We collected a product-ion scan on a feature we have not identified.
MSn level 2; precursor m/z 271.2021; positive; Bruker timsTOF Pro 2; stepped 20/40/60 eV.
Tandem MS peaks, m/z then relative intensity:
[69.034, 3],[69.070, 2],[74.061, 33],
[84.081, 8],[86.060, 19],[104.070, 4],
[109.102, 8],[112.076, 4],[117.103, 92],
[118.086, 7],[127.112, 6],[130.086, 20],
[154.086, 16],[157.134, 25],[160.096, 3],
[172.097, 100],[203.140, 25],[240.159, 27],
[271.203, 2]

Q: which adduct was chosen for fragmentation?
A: [M+H]+
Q: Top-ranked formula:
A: C14H26N2O3
Q: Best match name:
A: 2-(cyclopentyloxy)-N-methyl-N-[2-(methylcarbamoyl)ethyl]butanamide
Q: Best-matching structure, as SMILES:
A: CCC(OC1CCCC1)C(=O)N(C)CCC(=O)NC
